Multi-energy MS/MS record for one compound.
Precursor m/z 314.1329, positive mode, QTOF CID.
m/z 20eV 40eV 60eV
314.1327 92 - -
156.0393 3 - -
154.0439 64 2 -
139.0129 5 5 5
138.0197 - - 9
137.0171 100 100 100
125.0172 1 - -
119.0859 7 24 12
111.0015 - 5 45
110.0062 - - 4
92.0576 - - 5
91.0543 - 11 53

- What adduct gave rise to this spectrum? [M+H]+
- Write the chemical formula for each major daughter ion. 154.0439 C6H8N3S+, 137.0171 C6H5N2S+, 119.0859 C9H11+
- What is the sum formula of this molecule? C17H19N3OS
- Annotation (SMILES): CC(C)(CC(=O)NCc1cn2ccsc2n1)c1ccccc1
- Compound: N-({imidazo[2,1-b][1,3]thiazol-6-yl}methyl)-3-methyl-3-phenylbutanamide
